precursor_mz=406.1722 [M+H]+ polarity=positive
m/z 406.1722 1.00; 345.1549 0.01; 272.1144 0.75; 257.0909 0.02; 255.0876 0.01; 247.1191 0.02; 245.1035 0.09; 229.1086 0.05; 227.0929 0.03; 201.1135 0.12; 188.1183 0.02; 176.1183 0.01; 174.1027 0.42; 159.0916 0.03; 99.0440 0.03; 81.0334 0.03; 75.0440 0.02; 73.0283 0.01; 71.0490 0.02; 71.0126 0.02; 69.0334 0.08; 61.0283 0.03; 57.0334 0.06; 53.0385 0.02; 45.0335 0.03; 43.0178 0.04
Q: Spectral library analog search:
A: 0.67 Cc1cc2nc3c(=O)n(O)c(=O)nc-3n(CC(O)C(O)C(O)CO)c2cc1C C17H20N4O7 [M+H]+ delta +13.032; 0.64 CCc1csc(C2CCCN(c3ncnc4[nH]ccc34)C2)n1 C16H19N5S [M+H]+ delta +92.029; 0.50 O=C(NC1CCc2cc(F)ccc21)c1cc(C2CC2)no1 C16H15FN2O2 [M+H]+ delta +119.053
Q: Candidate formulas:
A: C18H23N5O6 (+0.2 ppm), C17H28ClN3O6 (-4.3 ppm), C18H26ClF2N3O3 (+4.6 ppm); 58 CHNOPSFCl formulas within 5 ppm
Q: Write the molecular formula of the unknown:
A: C18H23N5O6
Q: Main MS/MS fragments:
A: 272.1144 C13H14N5O2+, 245.1035 C12H13N4O2+, 229.1086 C12H13N4O+, 69.0334 C4H5O+, 57.0334 C3H5O+
Q: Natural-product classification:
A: Alkaloids / Pseudoalkaloids
Q: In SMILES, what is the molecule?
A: Cc1cc2nc3c(=O)[nH]c(=O)nc-3n(CC(O)C(O)C(O)CO)c2cc1N(C)C
Q: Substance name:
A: Roseoflavin
Q: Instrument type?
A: Orbitrap ID-X
Q: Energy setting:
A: merged NCE 20/45/60
